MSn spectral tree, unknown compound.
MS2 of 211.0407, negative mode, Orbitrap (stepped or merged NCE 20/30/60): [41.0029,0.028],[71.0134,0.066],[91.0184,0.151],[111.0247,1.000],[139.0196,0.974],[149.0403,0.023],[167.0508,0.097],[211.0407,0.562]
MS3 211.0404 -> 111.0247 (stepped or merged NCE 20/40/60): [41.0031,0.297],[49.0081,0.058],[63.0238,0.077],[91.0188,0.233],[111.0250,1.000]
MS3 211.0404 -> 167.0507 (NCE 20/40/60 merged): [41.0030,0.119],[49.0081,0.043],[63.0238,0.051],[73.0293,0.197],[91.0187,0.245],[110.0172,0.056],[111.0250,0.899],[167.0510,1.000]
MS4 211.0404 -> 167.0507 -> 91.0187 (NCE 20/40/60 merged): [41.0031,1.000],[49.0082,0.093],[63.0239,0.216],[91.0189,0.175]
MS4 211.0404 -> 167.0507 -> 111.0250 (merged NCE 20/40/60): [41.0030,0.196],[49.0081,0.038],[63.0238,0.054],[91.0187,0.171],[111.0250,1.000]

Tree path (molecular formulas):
C10H8FO4- -(C4H4O3)-> C6H4FO-
C10H8FO4- -(CO2)-> C9H8FO2- -(C3H5FO)-> C6H3O-
C10H8FO4- -(CO2)-> C9H8FO2- -(C3H4O)-> C6H4FO-
Adduct: [M-H]-
Formula: C10H9FO4
Smiles: O1c2ccc(F)cc2C(O)CC1C(=O)O
